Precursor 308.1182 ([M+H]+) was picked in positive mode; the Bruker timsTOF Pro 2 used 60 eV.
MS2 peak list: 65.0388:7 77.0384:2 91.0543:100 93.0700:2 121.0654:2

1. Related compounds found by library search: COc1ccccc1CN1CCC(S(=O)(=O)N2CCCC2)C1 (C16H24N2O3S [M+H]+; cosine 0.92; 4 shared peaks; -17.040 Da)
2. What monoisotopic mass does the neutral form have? 307.1103
3. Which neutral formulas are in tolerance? C8H20F3N5S2 (-1.0 ppm), C13H17N5O2S (+2.0 ppm), C8H17F4N5OS (+6.3 ppm); 41 CHNOPSFCl formulas within 10 ppm
4. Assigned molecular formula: C13H17N5O2S
5. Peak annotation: 91.0543 C7H7+, 65.0388 C5H5+
6. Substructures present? amide, methoxy, thioether, benzene ring
7. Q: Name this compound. N-[(2-methoxyphenyl)methyl]-N-methyl-2-[(1-methyl-1H-1,2,3,4-tetrazol-5-yl)sulfanyl]acetamide
8. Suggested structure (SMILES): COc1ccccc1CN(C)C(=O)CSc1nnnn1C
